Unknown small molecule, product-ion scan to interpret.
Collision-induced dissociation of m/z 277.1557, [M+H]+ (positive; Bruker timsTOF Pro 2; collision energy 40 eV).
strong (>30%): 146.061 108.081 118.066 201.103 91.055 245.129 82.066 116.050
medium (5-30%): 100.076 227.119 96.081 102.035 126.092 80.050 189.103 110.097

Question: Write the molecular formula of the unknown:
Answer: C15H20N2O3
Question: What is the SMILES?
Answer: COC1CC(CO)N(CCOc2cccc(C#N)c2)C1
